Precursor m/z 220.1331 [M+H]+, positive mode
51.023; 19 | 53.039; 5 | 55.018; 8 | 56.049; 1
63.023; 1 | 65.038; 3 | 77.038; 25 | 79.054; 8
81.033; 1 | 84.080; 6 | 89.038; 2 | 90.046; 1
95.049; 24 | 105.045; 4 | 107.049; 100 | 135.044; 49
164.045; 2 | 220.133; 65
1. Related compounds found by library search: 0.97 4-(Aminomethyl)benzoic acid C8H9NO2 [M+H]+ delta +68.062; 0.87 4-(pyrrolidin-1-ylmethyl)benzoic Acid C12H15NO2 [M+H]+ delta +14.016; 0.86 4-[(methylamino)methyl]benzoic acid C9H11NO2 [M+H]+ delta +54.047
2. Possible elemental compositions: C13H17NO2 (-0.5 ppm), C8H18ClN5 (+3.4 ppm), C6H17N7S (-3.6 ppm)
3. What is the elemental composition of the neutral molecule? C13H17NO2
4. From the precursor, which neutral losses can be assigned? C5H11N (piperidine) to 135.044
5. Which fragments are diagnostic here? 84.080 = tetrahydropyridinium (piperidine type), 77.038 = phenyl
6. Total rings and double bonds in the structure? 6
7. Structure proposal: O=C(O)c1ccc(CN2CCCCC2)cc1
8. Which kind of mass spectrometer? Orbitrap ID-X, MSn scans merged into one pseudo-MS2
9. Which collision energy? merged NCE 20/40/45/60
